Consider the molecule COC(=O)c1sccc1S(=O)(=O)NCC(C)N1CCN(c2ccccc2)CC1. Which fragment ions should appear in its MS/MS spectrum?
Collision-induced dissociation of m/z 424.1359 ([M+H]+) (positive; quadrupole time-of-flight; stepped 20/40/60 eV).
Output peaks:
77.039;3(C6H5+) 84.081;2(C5H10N+) 98.097;15(C6H12N+) 104.050;8(C7H6N+) 120.081;14(C8H10N+) 125.977;9 132.081;18(C9H10N+) 141.001;4(C6H5O2S+) 160.100;9(C10H12N2+) 163.123;8(C10H15N2+)
171.953;4(C5H2NO2S2+) 174.952;4(C5H3O3S2+) 188.131;3(C12H16N2+) 189.138;4(C12H17N2+) 189.963;2(C5H4NO3S2+) 203.155;17(C13H19N2+) 204.963;31(C6H5O4S2+) 206.960;3 229.994;14(C8H8NO3S2+) 424.137;100(C19H26N3O4S2+)
CCS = 200.1
